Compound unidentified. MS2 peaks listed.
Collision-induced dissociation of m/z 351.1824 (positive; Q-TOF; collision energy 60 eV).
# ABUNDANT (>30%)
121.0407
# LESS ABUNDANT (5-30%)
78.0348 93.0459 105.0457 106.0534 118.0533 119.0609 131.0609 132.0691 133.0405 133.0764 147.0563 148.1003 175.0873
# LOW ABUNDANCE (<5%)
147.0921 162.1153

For [M+H]+ the neutral molecule weighs 351.1824 - 1.0073 = 350.1751.
Accurate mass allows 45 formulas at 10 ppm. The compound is C20H22N4O2 (+2.4 ppm, 12 rings plus double bonds).
Fragment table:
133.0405 C7H5N2O+, loss of C13H18N2O
121.0407 C6H5N2O+, loss of C14H18N2O
118.0533 C7H6N2+, loss of C13H17N2O2
106.0534 C6H6N2+, loss of C14H17N2O2
93.0459 C5H5N2+, loss of C15H18N2O2
Parts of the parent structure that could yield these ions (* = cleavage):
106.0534 *CNc1ccc(*)cn1
93.0459 *Nc1ccc(*)cn1
What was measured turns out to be O=C(NCCC1C(=O)Nc2ccccc21)c1ccc(NCC2CC2)nc1, i.e. C20H22N4O2.
